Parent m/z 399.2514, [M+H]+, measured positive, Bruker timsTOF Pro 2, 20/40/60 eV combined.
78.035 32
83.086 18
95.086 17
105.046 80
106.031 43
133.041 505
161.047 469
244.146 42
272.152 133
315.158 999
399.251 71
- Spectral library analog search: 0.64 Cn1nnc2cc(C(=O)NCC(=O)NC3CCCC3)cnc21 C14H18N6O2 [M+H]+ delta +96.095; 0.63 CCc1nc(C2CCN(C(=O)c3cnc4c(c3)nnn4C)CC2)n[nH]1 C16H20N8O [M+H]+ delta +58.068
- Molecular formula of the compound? C21H30N6O2
- Product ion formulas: 315.158 C15H19N6O2+, 272.152 C14H18N5O+, 161.047 C7H5N4O+, 78.035 C5H4N+
- What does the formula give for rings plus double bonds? 10
- Report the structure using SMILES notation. C=C(C)C(C)(C)C(=O)NC1CCCCCN(C(=O)c2cnc3c(c2)nnn3C)C1
- Structure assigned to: 2,2,3-trimethyl-N-(1-{3-methyl-3H-[1,2,3]triazolo[4,5-b]pyridine-6-carbonyl}azocan-3-yl)but-3-enamide
